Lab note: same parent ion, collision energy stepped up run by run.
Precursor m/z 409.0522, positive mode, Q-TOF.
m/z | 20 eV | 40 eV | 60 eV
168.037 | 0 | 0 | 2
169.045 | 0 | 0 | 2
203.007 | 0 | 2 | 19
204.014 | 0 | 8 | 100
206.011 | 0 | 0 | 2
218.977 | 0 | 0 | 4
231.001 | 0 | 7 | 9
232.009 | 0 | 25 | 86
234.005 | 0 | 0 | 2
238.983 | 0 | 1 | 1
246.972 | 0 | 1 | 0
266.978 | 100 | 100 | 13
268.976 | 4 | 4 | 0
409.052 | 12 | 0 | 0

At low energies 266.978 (C13H6Cl2FO+) dominates the spectrum; 204.014 (C12H6ClF+) does so at high energies.
{"adduct": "[M+H]+", "fragments": "266.978 C13H6Cl2FO+, 204.014 C12H6ClF+, 203.007 C12H5ClF+", "formula": "C19H15Cl2FN2O3", "name": "3',4'-dichloro-N-[2-(2,5-dioxopyrrolidin-1-yl)ethyl]-5-fluoro-[1,1'-biphenyl]-2-carboxamide", "smiles": "O=C(NCCN1C(=O)CCC1=O)c1ccc(F)cc1-c1ccc(Cl)c(Cl)c1"}
